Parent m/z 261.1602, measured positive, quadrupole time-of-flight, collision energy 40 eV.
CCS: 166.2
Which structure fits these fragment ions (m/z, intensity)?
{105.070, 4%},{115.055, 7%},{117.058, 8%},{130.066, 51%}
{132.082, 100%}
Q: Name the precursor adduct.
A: [M+H]+
Q: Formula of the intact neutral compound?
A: C15H20N2O2
Q: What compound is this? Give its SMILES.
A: O=C(NC1CCOCC1)C1Cc2ccccc2CN1
